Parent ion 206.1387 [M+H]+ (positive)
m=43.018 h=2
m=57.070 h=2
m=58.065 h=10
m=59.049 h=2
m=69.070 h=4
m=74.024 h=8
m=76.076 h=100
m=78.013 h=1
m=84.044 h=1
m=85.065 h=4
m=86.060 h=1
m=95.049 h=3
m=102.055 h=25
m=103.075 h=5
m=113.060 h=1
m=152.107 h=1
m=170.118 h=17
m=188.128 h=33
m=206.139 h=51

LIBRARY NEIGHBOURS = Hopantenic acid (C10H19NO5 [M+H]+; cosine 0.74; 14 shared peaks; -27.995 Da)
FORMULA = C9H19NO4
PRECURSOR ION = C9H20NO4+
FRAGMENTS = 188.128 C9H18NO3+; 102.055 C4H8NO2+; 76.076 C3H10NO+
RDBE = 1
SMILES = CC(C)(CO)C(O)C(=O)NCCCO
INSTRUMENT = Orbitrap ID-X
COLLISION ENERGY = NCE 20%
